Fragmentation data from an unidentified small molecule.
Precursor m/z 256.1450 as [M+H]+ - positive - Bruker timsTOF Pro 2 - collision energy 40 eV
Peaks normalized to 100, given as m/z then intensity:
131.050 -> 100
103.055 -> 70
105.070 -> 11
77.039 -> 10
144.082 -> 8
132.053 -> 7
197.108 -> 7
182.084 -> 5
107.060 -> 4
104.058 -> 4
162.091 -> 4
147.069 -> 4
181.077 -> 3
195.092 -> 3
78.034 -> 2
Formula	C15H17N3O
Smiles	CNC(=O)c1cccc(CCNc2ccccn2)c1
